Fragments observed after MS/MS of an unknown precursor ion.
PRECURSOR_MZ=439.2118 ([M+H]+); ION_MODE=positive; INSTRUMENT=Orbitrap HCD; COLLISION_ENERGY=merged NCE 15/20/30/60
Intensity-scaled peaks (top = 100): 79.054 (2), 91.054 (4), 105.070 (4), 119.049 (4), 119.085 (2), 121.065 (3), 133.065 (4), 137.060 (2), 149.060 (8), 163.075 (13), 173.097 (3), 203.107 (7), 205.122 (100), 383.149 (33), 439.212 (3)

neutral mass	438.2042
fragments	383.149 C22H23O6+, 205.122 C13H17O2+, 163.075 C10H11O2+
formula	C26H30O6
groups	ketone, phenol, methoxy, benzene ring, prenyl
smiles	C=CC(C)(C)c1cc(C2COc3cc(O)c(CC=C(C)C)c(O)c3C2=O)c(OC)cc1O
name	Tomentosanol A
